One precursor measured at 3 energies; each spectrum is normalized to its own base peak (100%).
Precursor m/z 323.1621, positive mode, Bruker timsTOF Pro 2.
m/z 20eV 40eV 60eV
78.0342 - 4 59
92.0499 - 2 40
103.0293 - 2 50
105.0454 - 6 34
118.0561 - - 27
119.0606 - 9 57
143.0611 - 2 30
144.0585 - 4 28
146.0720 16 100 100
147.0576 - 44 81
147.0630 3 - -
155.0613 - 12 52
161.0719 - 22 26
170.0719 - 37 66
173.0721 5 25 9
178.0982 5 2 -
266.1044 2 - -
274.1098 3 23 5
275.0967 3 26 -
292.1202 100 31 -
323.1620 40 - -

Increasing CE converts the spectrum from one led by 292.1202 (C16H14N5O+) to one led by 146.0720 (C8H8N3+).
1. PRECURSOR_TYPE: [M+H]+
2. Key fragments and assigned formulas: 292.1202 C16H14N5O+; 274.1098 C16H12N5+; 173.0721 C10H9N2O+; 170.0719 C10H8N3+; 161.0719 C9H9N2O+; 155.0613 C10H7N2+; 147.0576 C8H7N2O+; 146.0720 C8H8N3+
3. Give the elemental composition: C17H18N6O
4. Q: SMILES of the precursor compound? N1(c2ncccc2C(=O)NC)CCN(c2ncccc2C#N)CC1
